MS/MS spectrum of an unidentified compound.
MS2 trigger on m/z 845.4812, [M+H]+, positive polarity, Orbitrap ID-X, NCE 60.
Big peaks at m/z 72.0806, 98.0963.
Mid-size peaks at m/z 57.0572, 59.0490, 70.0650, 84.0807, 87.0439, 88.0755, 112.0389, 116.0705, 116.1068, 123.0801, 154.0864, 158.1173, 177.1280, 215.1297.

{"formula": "C43H65FN6O10", "smiles": "CCC1OC(=O)C(C)(F)C(=O)C(C)C(OC2OC(C)CC(N(C)C)C2O)C(C)(OC)CC(C)C(=O)C(C)C2N(CCCCn3cc(-c4cccc(N)c4)nn3)C(=O)OC12C", "name": "Solithromycin"}
